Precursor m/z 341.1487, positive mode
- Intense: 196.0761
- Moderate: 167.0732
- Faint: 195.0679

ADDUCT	[M+H]+
CANDIDATE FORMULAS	C19H20N2O4 (-2.6 ppm), C15H24N4OS2 (+6.7 ppm), C13H22F2N2O6 (-9.3 ppm); 63 CHNOPSFCl formulas within 10 ppm
FORMULA	C19H20N2O4
FRAGMENTS	196.0761 C13H10NO+, 195.0679 C13H9NO+, 167.0732 C12H9N+
GROUPS	carboxylic acid, amide, aniline nitrogen, benzene ring, morpholine
SMILES	O=C(O)CC1CN(C(=O)c2ccccc2Nc2ccccc2)CCO1
INSTRUMENT	Bruker timsTOF Pro 2
COLLISION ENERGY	stepped 20/40/60 eV
CCS	174.3
